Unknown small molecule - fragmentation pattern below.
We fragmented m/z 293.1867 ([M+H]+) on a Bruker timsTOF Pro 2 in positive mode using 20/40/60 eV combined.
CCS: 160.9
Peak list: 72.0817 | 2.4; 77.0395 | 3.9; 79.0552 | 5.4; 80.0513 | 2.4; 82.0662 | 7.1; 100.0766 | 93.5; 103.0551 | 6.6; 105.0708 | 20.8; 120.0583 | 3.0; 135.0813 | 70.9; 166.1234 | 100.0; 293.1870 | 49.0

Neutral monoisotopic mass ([M+H]+): 293.1867 - 1.0073 = 292.1794 Da
My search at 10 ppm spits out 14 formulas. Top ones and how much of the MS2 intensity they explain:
C16H24N2O3 +2.5 ppm, 100%
C14H21FN6 -6.0 ppm, 69%
C10H25N6O2P +6.0 ppm, 68%
C9H21FN8O2 +7.8 ppm, 68%
The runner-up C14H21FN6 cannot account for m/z 100.0766, which C16H24N2O3 explains as C5H10NO+.
Fragment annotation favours C16H24N2O3, with a +2.5 ppm error and RDBE of 6.
Proposed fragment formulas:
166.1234 C10H16NO+, loss of C6H9NO2
135.0813 C9H11O+, loss of C7H14N2O2
120.0583 C8H8O+, loss of C8H17N2O2
105.0708 C8H9+, loss of C8H16N2O3
103.0551 C8H7+, loss of C8H18N2O3
100.0766 C5H10NO+, loss of C11H15NO2
82.0662 C5H8N+, loss of C11H17NO3
79.0552 C6H7+, loss of C10H18N2O3
77.0395 C6H5+, loss of C10H20N2O3; phenyl
Q: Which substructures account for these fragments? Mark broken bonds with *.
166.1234 *N(C)CCc1ccccc1OC
135.0813 *CCc1ccccc1OC
120.0583 *Cc1ccccc1OC
105.0708 *CCc1ccccc1*
Output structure COc1ccccc1CCN(C)C(=O)C1NCCOC1C, formula C16H24N2O3.
